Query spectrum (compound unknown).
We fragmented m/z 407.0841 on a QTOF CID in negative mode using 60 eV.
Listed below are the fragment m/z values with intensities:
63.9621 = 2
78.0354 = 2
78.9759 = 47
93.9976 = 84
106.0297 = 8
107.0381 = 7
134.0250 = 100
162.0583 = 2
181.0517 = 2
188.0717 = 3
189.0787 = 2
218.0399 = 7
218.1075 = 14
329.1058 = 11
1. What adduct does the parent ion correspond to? [M-H]-
2. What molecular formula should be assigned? C19H21ClN2O4S
3. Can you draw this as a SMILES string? CS(=O)(=O)N1CCC(C(=O)Nc2ccc(Oc3ccccc3Cl)cc2)CC1
